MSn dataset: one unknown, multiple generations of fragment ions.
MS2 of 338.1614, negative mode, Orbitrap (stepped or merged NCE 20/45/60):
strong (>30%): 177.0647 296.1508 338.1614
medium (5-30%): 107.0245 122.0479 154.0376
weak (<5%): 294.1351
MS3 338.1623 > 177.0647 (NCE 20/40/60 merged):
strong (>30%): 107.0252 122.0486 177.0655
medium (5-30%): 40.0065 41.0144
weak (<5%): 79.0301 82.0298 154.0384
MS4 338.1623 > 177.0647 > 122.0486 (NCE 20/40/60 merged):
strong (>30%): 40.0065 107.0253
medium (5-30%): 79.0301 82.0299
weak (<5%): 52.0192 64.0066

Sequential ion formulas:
C18H20N5O2- -(C11H13O)-> C7H7N5O- -(CHN3)-> C6H6N2O-
{"adduct": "[M-H]-", "formula": "C18H21N5O2", "smiles": "c1(CN(C(C)=O)c2nc3nc(C)c(C)c(=O)n3[nH]2)ccc(CC)cc1", "name": "N-{5,6-DIMETHYL-7-OXO-4H,7H-[1,2,4]TRIAZOLO[1,5-A]PYRIMIDIN-2-YL}-N-[(4-ETHYLPHENYL)METHYL]ACETAMIDE"}
